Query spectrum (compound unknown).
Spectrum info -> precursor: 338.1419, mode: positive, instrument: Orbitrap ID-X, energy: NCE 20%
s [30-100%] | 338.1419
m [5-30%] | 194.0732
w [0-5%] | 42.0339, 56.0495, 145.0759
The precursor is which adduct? [M+H]+
Provide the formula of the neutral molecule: C20H20ClN3
Write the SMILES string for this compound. Clc1ccc(C2(c3ccc(-c4cn[nH]c4)cc3)CCNCC2)cc1
